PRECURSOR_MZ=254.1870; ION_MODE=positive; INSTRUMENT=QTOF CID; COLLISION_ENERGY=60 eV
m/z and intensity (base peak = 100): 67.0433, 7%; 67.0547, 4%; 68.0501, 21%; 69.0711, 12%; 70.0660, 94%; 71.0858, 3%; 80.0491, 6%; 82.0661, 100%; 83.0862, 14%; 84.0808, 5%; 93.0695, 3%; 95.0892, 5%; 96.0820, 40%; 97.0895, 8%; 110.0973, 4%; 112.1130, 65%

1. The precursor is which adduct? [M+H]+
2. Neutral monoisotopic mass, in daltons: 253.1790
3. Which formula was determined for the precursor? C13H24N3O2+
4. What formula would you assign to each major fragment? 112.1130 C7H14N+, 97.0895 C6H11N+, 96.0820 C6H10N+, 83.0862 C6H11+, 82.0661 C5H8N+, 70.0660 C4H8N+, 69.0711 C5H9+, 68.0501 C4H6N+
5. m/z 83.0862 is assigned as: C6H11+
6. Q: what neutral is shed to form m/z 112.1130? C6H10N2O2
7. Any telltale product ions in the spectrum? 84.0808 = tetrahydropyridinium (piperidine type), 70.0660 = pyrrolinium (proline/pyrrolidine immonium)
8. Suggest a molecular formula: C13H23N3O2
9. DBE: 4
10. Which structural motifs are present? imide, secondary amine, piperidine
11. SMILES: C1(=O)CCC(=O)N1CCNC1C(C)CCNC1C
